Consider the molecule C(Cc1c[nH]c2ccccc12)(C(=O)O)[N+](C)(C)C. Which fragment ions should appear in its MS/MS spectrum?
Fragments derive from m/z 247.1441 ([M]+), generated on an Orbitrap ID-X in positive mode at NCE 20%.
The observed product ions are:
strong (>30%): 60.0806 188.0705
medium (5-30%): 146.0598
weak (<5%): 144.0807 247.1440
